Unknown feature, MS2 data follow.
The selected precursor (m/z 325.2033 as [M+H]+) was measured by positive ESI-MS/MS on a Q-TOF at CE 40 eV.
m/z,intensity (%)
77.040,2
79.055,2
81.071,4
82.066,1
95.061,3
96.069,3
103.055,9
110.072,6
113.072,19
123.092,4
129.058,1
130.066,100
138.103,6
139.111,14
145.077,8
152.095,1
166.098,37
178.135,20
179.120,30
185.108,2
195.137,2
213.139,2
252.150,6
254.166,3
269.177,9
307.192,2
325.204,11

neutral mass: 324.1950
precursor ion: C19H25N4O+
fragments: 179.120 C10H15N2O+; 178.135 C10H16N3+; 166.098 C8H12N3O+; 130.066 C9H8N+; 113.072 C5H9N2O+
formula: C19H24N4O
rdbe: 10
groups: secondary amine; nitrile; benzene ring
smiles: CCc1nnc(CC2CCC(NCc3ccc(C#N)c(C)c3)C2)o1
